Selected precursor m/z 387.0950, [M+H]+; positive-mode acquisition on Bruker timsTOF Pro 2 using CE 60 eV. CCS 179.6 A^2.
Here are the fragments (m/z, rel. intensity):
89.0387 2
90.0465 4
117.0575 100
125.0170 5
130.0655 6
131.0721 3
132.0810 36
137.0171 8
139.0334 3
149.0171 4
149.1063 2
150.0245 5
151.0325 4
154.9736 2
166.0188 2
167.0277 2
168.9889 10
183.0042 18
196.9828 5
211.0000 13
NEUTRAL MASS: 386.0871
PRECURSOR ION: C18H19N4O2S2+
FRAGMENTS: 211.0000 C8H7N2OS2+; 183.0042 C7H7N2S2+; 168.9889 C6H5N2S2+; 132.0810 C9H10N+; 117.0575 C8H7N+
FORMULA: C18H18N4O2S2
RDBE: 12
GROUPS: amide, thioether, pyridine, thiazole, pyrimidine
SMILES: c1(=O)cc(CSCC(=O)NCC2(c3ccccn3)CC2)nc2sccn12
